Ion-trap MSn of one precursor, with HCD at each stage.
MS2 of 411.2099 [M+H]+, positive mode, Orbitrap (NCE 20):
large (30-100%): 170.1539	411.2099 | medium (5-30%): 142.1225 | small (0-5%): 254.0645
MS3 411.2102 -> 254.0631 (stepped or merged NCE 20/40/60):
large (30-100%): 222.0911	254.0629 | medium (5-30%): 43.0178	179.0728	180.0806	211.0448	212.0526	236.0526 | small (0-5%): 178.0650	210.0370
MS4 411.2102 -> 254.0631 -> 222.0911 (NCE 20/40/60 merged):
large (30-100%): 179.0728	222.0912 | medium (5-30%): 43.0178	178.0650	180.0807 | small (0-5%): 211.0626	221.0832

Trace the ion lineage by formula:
C24H31N2O2S+ -(C9H19NO)-> C15H12NOS+ -(S)-> C15H12NO+
formula: C24H30N2O2S
class: Phenothiazines
smiles: CC(=O)c1ccc2c(c1)N(CCCN1CCC(CCO)CC1)c1ccccc1S2
name: Piperacetazine
